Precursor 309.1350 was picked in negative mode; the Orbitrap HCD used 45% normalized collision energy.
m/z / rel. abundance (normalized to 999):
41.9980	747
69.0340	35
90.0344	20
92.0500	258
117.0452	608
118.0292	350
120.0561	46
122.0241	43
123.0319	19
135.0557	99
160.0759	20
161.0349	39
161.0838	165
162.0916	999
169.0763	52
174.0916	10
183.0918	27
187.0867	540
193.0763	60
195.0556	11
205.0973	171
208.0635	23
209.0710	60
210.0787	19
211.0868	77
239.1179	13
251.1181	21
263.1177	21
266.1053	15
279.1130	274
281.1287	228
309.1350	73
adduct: [M-H]-
formula: C17H18N4O2
smiles: CCCC(=O)Nc1ccc(C(=O)NN=Cc2cccnc2)cc1
